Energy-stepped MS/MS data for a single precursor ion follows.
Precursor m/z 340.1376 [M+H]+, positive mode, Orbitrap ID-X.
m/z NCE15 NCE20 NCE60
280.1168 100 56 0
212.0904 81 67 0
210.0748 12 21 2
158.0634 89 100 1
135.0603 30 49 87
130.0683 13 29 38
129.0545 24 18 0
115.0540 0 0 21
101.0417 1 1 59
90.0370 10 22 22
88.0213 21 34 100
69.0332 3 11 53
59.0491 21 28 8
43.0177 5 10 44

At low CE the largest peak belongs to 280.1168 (C15H19FNOS+); by high CE, 88.0213 (C3H6NS+) is largest.
Which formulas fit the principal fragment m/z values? 280.1168 C15H19FNOS+; 212.0904 C11H15FNS+; 210.0748 C11H13FNS+; 158.0634 C7H12NOS+; 135.0603 C9H8F+; 130.0683 C6H12NS+; 129.0545 C6H9O3+; 115.0540 C9H7+
From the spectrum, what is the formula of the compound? C17H22FNO3S
Compound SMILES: CC(=O)OC(C)(C)C(=O)N1CCSC(c2ccccc2F)CC1
